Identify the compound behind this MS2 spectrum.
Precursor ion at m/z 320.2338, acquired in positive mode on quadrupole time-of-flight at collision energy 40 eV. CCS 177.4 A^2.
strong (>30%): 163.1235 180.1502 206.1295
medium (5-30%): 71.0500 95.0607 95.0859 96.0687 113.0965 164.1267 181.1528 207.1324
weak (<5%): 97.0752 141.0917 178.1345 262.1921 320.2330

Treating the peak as [M+H]+ leaves a neutral of 320.2338 - 1.0073 = 319.2265 Da.
How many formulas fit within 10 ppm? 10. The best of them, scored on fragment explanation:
C18H29N3O2 +1.7 ppm, 93%
C16H34NO3P -3.5 ppm, 90%
C11H26FN9O +6.5 ppm, 54%
C16H28F3N3 +9.4 ppm, 65%
The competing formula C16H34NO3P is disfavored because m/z 96.0687, explained by C18H29N3O2 as C5H8N2+, is not a subformula ion of it.
Note: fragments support C18H29N3O2 best. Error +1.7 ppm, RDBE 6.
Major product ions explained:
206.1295 C11H16N3O+, loss of C7H14O
180.1502 C10H18N3+, loss of C8H12O2
163.1235 C10H15N2+, loss of C8H15NO2
113.0965 C7H13O+, loss of C11H17N3O
96.0687 C5H8N2+, loss of C13H22NO2
95.0859 C7H11+, loss of C11H19N3O2
95.0607 C5H7N2+, loss of C13H23NO2
71.0500 C4H7O+, loss of C14H23N3O
Cleavage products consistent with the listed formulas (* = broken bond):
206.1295 *C(=O)N1CCC(Cc2nccn2C)CC1
180.1502 *N1CCC(Cc2nccn2C)CC1
163.1235 *CCC(CC*)Cc1nccn1C
113.0965 *C1CCCOC1CC
Structure: CCC1OCCCC1C(=O)N1CCC(Cc2nccn2C)CC1 (C18H29N3O2).
